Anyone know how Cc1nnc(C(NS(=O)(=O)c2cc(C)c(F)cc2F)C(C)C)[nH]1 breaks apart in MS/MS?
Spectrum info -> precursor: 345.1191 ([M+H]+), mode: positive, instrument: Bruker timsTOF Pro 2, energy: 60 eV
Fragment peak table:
# +++ (30-100%)
96.056,97.063,110.071,123.079,138.103
# ++ (5-30%)
80.049,81.044,82.052,82.065,84.056,122.072,127.036
